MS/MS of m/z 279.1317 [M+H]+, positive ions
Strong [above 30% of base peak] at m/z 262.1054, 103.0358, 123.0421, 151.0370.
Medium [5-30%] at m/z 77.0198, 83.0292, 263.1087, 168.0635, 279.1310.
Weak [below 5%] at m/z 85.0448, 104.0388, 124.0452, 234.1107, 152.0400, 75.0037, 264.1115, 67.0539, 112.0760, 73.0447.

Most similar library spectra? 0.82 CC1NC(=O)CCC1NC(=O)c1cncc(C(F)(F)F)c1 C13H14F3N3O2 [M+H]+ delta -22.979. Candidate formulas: C12H17F3N2O2 (+0.8 ppm), C17H20ClF (+2.4 ppm), C15H19FN2S (-3.1 ppm), C9H19ClN6O2 (-5.0 ppm); 20 CHNOPSFCl formulas within 10 ppm. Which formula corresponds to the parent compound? C12H17F3N2O2. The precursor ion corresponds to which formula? C12H18F3N2O2+. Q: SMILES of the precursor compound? NC(=O)C1CCC(NC(=O)C2(C(F)(F)F)CCC2)C1. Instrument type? Bruker timsTOF Pro 2. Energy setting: 20/40/60 eV combined. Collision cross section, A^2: 157.1.
